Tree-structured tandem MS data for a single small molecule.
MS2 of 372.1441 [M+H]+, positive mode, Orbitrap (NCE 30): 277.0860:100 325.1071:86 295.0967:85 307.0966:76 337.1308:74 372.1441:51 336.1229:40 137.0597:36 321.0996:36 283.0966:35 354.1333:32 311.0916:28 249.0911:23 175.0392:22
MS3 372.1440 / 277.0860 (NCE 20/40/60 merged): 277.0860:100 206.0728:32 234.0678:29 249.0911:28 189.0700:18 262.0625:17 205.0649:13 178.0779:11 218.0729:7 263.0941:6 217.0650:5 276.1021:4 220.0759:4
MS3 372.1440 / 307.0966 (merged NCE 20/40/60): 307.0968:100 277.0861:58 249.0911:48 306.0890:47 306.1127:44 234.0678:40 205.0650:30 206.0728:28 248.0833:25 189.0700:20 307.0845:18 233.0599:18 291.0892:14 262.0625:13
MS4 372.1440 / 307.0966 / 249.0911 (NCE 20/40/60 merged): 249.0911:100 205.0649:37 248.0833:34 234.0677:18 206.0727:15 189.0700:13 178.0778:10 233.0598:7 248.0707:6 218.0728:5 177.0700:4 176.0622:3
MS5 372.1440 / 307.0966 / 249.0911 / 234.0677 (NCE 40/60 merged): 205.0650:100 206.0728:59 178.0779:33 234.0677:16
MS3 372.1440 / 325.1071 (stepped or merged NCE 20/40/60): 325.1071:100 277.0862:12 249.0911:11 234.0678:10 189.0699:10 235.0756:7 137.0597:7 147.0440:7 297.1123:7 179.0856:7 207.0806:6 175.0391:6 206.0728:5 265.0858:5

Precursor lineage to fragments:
C20H22NO6+, minus C2H9NO3 gives C18H13O3+
C20H22NO6+, minus CH7NO2 gives C19H15O4+, minus C2H2O2 gives C17H13O2+, minus CH3 gives C16H10O2+
C20H22NO6+, minus CH5NO gives C19H17O5+
Question: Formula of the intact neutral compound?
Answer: C20H21NO6
Question: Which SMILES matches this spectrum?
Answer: COc1cc2c(cc1O)C1(Cc3ccc4c(c3C1O)OCO4)[N+](C)([O-])CC2
Question: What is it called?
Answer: Fumaritine N-oxide
Question: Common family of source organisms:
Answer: Papaveraceae
